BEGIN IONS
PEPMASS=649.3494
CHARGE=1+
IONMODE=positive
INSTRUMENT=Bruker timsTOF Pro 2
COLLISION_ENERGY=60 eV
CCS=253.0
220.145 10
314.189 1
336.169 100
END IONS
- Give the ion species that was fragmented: [2M+Na]+
- Identify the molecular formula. C18H23N3O2
- Annotated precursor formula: C36H46N6NaO4+
- Which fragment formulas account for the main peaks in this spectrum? 336.169 C18H23N3NaO2+; 220.145 C12H18N3O+
- Substructures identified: amide, benzene ring, pyrrolidine, pyrazole
- Structure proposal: CC(C)n1ccc(C(=O)N2CCCC2COc2ccccc2)n1
